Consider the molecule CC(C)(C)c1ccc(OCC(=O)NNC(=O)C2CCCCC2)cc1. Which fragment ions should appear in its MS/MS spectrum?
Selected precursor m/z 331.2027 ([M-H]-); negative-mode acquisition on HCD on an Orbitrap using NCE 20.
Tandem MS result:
331.2026 100 C19H27N2O3-
181.0975 2 C9H13N2O2-
149.0965 29 C10H13O-
125.0965 16
75.0080 2
